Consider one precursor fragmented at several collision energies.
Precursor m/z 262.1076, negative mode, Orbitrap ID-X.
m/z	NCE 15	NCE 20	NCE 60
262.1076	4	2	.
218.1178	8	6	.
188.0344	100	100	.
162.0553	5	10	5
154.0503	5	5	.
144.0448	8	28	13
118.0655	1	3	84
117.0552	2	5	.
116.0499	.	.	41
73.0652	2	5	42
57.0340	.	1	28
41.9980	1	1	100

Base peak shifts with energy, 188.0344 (C10H6NO3-) first, then 41.9980 (CNO-) at the top of the ramp.
Adduct: [M-H]-
Formula: C14H17NO4
Smiles: CC(C)(C)OC(=O)N1CCc2cccc(C(=O)O)c21
